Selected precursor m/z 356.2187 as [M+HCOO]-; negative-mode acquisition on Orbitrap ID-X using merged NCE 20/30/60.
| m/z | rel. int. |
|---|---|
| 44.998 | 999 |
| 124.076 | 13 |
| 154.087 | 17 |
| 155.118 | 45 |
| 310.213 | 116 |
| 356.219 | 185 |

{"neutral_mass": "311.2209", "candidate_formulas": "C14H31F2N3S (-0.6 ppm), C16H29N3O3 (-1.3 ppm), C9H26FN9O2 (+3.7 ppm), C16H32ClF2N (+4.4 ppm); 8 CHNOPSFCl formulas within 5 ppm", "formula": "C16H29N3O3", "fragments": "310.213 C16H28N3O3-, 155.118 C8H15N2O-", "neutral_losses": "CH2O2 (formic acid from the adduct) to 310.213", "smiles": "CNC(=O)C1CCC(NC(=O)NC2CCCCC2CO)CC1"}
